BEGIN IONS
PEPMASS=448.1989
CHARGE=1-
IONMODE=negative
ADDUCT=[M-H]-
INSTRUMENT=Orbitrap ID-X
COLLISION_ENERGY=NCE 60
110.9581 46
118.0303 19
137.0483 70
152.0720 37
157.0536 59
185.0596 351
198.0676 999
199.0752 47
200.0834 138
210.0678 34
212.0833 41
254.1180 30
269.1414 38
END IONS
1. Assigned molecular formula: C24H27N5O4
2. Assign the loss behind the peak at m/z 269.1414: C9H9NO3
3. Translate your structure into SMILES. COc1ccc(-c2ccc(N3CCN(C(=O)Nc4cc(OC)cc(OC)c4)CC3)nn2)cc1
